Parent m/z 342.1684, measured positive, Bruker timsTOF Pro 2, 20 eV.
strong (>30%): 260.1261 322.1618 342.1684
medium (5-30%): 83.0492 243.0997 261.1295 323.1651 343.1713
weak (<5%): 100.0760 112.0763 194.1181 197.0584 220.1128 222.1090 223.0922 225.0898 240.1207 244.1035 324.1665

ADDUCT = [M+H]+
FRAGMENTS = 322.1618 C18H22F2NO2+, 260.1261 C13H17F3NO+, 243.0997 C13H14F3O+, 83.0492 C5H7O+
FORMULA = C18H22F3NO2
SMILES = O=C(NCC1(c2cccc(C(F)(F)F)c2)CCOCC1)C1CCC1
